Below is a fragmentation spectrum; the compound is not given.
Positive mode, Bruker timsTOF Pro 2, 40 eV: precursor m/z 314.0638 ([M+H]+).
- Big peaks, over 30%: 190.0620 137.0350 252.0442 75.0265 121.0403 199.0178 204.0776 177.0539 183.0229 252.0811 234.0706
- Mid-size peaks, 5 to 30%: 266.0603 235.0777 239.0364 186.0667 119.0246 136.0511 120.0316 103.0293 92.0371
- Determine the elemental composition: C12H15N3O3S2
- Top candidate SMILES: CSC(C)Cc1nc(-c2ccnc(S(C)(=O)=O)c2)no1
